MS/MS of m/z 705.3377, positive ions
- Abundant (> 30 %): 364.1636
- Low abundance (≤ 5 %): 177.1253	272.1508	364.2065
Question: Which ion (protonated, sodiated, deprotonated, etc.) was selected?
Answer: [2M+Na]+
Question: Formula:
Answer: C19H23N3O3
Question: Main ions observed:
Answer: 364.1636 C19H23N3NaO3+
Question: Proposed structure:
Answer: CC(C)C(=O)NC1CCCN(C(=O)c2cc(O)nc3ccccc23)C1
Question: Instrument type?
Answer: Bruker timsTOF Pro 2
Question: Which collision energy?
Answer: 40 eV
Question: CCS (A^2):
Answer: 263.9
